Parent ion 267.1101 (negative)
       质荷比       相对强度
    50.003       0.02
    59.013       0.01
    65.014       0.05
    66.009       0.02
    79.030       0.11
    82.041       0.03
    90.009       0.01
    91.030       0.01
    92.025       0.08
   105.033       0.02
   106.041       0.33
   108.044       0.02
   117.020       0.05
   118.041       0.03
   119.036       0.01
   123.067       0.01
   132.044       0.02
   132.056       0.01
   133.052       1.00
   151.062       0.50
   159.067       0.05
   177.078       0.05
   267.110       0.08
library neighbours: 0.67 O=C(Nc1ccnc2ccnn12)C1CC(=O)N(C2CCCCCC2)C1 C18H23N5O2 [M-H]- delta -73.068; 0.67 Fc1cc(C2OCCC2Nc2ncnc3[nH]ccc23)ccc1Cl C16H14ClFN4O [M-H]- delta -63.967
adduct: [M-H]-
formula: C11H16N4O4
fragments: 159.067 C8H7N4-; 151.062 C6H7N4O-; 133.052 C6H5N4-; 117.020 C5HN4-; 106.041 C5H4N3-; 92.025 C4H2N3-; 79.030 C4H3N2-; 65.014 C3HN2-
class: Organoheterocyclic compounds / Imidazodiazepines
name: pentostatin
smiles: C1(CO)OC(n2cnc3c2NC=NCC3O)CC1O
instrument: Orbitrap ID-X, MSn scans merged into one pseudo-MS2
collision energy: stepped or merged NCE 20/30/40/60
